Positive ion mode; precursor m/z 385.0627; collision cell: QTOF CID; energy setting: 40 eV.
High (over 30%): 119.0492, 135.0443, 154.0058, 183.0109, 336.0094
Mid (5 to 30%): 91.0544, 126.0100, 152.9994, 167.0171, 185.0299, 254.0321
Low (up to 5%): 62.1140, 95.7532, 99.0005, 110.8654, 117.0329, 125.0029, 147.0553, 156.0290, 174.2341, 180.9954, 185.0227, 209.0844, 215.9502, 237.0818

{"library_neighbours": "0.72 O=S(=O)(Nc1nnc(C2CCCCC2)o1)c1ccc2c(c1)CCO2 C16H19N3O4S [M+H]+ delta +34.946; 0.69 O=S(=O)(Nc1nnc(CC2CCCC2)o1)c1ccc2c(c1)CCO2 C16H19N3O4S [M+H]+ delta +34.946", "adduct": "[M+NH4]+", "neutral_mass": "367.0281", "formula": "C16H14ClNO5S", "fragments": "336.0094 C15H11ClNO4S+, 183.0109 C8H7O3S+, 154.0058 C7H5ClNO+, 152.9994 C7H5O2S+, 135.0443 C8H7O2+, 126.0100 C6H5ClN+, 119.0492 C8H7O+, 91.0544 C7H7+", "diagnostic_ions": "91.0544 = benzyl/tropylium", "smiles": "COC(=O)c1cc(NS(=O)(=O)c2ccc3c(c2)CCO3)ccc1Cl"}
